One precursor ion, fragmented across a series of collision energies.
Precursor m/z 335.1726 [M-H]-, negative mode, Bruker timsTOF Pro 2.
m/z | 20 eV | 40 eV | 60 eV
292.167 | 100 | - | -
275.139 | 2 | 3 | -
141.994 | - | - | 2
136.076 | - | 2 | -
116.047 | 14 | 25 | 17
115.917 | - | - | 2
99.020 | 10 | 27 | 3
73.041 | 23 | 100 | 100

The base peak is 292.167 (C15H22N3O3-) when the collision energy is low and 73.041 (C2H5N2O-) when it is high.
- Molecular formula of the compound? C16H24N4O4
- What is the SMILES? CC(C)(C)OCc1cccc(CNC(=O)NC(C(N)=O)C(N)=O)c1
